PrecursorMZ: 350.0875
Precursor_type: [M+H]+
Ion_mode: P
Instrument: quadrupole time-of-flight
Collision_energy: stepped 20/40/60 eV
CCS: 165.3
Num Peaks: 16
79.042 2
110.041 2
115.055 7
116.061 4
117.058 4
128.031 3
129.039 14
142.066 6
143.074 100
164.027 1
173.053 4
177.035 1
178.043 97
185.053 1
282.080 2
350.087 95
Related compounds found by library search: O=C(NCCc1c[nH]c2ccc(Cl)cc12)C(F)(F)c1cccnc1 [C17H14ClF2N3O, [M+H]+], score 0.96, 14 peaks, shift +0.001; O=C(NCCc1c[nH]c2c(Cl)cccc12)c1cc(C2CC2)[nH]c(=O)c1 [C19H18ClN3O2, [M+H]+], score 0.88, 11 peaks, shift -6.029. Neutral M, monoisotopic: 349.0793. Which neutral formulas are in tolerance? C11H18F3NO6S (-1.3 ppm), C13H16FNO9 (-2.0 ppm), C17H14ClF2N3O (+2.5 ppm), C15H10F3N5O2 (+4.5 ppm); 95 CHNOPSFCl formulas within 10 ppm. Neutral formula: C17H14ClF2N3O. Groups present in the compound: amide; benzene ring; pyridine; indole; aryl chloride. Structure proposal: O=C(NCCc1c[nH]c2c(Cl)cccc12)C(F)(F)c1cccnc1.
